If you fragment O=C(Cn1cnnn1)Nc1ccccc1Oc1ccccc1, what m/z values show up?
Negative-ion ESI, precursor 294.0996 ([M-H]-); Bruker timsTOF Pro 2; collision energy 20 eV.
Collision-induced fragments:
> 30 %	109.016 [C3HN4O-], 184.077 [C12H10NO-]
5–30 %	69.021 [CHN4-]
≤ 5 %	294.099 [C15H12N5O2-]
CCS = 165.9
